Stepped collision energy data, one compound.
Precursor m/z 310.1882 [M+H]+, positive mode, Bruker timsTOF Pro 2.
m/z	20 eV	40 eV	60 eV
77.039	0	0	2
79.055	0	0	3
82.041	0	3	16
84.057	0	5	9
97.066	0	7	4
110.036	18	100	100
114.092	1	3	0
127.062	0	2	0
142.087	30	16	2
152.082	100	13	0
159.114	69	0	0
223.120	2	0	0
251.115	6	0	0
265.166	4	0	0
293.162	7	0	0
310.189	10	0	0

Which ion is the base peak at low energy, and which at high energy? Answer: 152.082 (C7H10N3O+) and 110.036 (C4H4N3O+), respectively.
Formula	C14H23N5O3
Smiles	CC(C)n1nccc1NC(=O)NCC1(C(N)=O)CCOCC1
